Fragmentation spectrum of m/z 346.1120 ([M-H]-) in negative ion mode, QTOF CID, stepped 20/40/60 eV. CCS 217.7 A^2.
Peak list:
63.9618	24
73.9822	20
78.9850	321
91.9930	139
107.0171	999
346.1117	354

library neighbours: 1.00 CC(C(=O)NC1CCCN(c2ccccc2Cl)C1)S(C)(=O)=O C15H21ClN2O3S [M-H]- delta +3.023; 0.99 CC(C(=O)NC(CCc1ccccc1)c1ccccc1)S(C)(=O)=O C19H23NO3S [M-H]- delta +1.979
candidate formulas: C18H21NO4S (+0.4 ppm), C11H27ClN3O3PS (-1.9 ppm), C13H28Cl2NO3P (+2.6 ppm), C12H26ClNO6S (+6.7 ppm); 69 CHNOPSFCl formulas within 10 ppm
formula: C18H21NO4S
precursor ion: C18H20NO4S-
fragments: 107.0171 C3H7O2S-, 91.9930 C2H4O2S-, 78.9850 CH3O2S-
smiles: O(c1ccc(NC(=O)C(C)S(C)(=O)=O)cc1)c1cc(C)cc(C)c1
